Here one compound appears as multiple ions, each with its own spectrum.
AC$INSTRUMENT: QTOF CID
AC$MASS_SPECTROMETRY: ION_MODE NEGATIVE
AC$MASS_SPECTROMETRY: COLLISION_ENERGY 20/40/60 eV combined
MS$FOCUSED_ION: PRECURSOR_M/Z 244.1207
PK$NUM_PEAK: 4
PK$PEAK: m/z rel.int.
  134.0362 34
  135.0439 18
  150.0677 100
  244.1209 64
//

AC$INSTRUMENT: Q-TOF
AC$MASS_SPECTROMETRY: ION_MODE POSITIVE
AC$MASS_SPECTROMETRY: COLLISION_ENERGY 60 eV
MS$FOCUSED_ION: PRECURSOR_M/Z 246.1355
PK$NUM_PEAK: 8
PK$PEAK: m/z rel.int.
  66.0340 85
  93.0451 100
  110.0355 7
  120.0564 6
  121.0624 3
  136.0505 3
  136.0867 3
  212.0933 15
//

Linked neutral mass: 245.1280 from 244.1207 as [M-H]-; 245.1282 from 246.1355 as [M+H]+
Formula: C12H15N5O
Fragments: from the [M-H]- precursor, 150.0677 C7H8N3O-, 135.0439 C6H5N3O-, 134.0362 C6H4N3O-
Smiles: Cc1cnc(C(=O)Nc2cc(C(C)C)n[nH]2)cn1
